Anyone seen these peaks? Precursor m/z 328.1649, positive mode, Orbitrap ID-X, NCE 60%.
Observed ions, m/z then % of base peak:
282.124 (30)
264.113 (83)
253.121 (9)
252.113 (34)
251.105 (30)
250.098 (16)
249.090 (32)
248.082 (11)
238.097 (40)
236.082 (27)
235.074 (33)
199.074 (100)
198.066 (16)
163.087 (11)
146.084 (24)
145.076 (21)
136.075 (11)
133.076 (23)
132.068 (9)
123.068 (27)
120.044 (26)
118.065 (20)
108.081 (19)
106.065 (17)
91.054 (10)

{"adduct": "[M+H]+", "formula": "C18H21N3O3", "smiles": "CCOc1ccccc1NC(=O)c1cc(C2CCOCC2)ncn1"}
